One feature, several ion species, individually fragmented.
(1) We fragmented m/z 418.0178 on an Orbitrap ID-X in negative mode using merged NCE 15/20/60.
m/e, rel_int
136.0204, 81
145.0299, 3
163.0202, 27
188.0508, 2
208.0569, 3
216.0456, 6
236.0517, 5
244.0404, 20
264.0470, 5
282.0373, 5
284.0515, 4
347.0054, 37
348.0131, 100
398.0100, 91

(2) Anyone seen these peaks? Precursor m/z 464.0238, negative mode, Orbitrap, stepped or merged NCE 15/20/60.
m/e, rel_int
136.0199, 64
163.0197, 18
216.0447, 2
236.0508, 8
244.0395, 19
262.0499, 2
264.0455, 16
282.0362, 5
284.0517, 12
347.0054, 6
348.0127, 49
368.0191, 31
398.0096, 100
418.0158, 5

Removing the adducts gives 419.0251 from 418.0178 as [M-H]-; 419.0256 from 464.0238 as [M+HCOO]-.
Q: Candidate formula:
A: C17H10F5NO4S
Q: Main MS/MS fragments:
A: from the [M+HCOO]- precursor, 418.0158 C17H9F5NO4S-; 284.0517 C16H8F2NO2-; 282.0362 C16H6F2NO2-; 163.0197 C9H4FO2-; 136.0199 C7H3FNO-
Q: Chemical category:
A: Ethers
Q: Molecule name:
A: (Rac)-PT2399
Q: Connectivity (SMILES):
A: N#Cc1cc(F)cc(Oc2ccc(S(=O)(=O)C(F)F)c3c2CC(F)(F)C3O)c1
